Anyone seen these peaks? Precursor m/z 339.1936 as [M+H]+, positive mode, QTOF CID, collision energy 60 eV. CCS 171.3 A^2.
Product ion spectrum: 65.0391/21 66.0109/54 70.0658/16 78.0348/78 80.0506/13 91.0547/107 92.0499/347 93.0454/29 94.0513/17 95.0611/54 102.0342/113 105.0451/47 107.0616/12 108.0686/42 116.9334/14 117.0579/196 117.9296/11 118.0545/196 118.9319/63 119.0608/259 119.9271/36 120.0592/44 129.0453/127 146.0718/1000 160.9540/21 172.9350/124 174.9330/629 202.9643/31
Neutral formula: C18H22N6O. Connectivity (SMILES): Cc1nn(CC(=O)N2CCCC(c3ccnn3C)C2)c2ncccc12.
